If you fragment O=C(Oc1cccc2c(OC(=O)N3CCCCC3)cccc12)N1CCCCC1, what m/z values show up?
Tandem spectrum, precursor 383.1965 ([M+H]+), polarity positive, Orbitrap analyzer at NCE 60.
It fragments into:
**DOMINANT (30-100%)** 112.0752 [C6H10NO+],69.0694 [C5H9+]
**INTERMEDIATE (5-30%)** 41.0384 [C3H5+]
**MINOR (0-5%)** 84.0803 [C5H10N+],70.0647 [C4H8N+],67.0538 [C5H7+],53.0019 [C3HO+]
